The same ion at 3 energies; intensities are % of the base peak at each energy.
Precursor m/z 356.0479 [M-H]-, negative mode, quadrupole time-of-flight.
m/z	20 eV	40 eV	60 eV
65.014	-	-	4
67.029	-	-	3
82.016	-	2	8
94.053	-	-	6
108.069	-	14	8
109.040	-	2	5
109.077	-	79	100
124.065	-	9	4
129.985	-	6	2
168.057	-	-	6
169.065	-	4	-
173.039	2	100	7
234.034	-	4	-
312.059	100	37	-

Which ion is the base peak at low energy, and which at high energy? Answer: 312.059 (C13H15ClN3O2S-) and 109.077 (C6H9N2-), respectively.
formula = C14H16ClN3O4S
smiles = Cc1ccc(Cl)c(C(=O)O)c1NS(=O)(=O)c1cn(C(C)C)cn1
name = 6-chloro-3-methyl-2-[1-(propan-2-yl)-1H-imidazole-4-sulfonamido]benzoic acid
